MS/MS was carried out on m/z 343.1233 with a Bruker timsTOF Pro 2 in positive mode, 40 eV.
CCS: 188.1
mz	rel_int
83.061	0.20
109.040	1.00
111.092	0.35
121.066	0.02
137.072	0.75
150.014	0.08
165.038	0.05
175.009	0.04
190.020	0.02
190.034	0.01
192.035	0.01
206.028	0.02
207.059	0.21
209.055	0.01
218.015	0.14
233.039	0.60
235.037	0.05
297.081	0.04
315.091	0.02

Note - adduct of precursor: [M+H]+
Neutral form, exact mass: 342.1150
How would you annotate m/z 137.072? C7H9N2O+
Anyone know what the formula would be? C17H18N4O2S
Annotated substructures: amide, methoxy, benzene ring, pyrazole, thiazole
Structural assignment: CCn1nc(C)cc1C(=O)Nc1nc(-c2ccc(OC)cc2)cs1
